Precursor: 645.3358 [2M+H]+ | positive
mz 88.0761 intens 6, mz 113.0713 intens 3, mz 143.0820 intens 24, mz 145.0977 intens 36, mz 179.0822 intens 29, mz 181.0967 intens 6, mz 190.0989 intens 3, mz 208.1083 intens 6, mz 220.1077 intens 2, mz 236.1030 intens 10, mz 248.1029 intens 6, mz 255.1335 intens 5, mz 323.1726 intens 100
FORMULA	C15H22N4O4
SMILES	COCCN1CN(C(=O)C2CCCOC2c2cn[nH]c2)CC1=O
INSTRUMENT	Bruker timsTOF Pro 2
COLLISION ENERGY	40 eV
CCS	247.1
